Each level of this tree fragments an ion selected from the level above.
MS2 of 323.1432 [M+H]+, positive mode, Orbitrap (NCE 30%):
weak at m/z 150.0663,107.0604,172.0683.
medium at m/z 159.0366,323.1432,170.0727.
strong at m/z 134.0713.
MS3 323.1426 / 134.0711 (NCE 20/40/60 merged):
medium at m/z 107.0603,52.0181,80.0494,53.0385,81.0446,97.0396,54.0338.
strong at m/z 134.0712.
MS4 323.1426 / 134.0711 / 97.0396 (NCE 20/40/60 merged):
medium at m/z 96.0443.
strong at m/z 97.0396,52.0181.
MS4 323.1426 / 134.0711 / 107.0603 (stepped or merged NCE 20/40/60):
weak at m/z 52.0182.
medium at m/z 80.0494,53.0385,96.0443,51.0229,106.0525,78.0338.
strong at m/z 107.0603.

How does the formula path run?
C14H17F2N6O+, minus C7H9F2N3O gives C7H8N3+, minus CHN gives C6H7N2+
Formula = C14H16F2N6O
Smiles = CN(C(=O)c1cn(C)nc1C(F)F)C1CN(c2cnccn2)C1
